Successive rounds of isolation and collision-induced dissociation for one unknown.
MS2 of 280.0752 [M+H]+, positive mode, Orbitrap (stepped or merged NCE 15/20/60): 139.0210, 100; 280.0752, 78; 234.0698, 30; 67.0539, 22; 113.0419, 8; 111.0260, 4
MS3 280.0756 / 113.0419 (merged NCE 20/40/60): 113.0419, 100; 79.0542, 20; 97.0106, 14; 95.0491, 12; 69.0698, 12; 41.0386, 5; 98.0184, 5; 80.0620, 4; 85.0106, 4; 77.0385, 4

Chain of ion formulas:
C12H14N3O3S+, minus C6H5N3O3 gives C6H9S+
{"formula": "C12H13N3O3S", "smiles": "c1nn(CC(=O)O)cc1NC(=O)c1cc(C)c(C)s1"}
